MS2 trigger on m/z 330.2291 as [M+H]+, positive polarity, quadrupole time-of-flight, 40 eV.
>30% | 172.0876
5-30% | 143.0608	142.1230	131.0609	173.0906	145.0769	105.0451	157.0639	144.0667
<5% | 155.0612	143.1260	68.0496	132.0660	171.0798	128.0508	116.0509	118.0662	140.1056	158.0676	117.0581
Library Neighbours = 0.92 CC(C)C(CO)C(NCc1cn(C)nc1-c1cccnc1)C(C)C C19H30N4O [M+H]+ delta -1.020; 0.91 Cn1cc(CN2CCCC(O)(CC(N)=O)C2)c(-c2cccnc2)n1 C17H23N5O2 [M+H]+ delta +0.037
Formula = C18H27N5O
Precursor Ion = C18H28N5O+
Fragments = 172.0876 C10H10N3+, 155.0612 C10H7N2+, 145.0769 C9H9N2+, 143.0608 C9H7N2+, 142.1230 C8H16NO+, 131.0609 C8H7N2+, 105.0451 C6H5N2+
Smiles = Cn1cc(CNCC2CCN(CCO)CC2)c(-c2cccnc2)n1
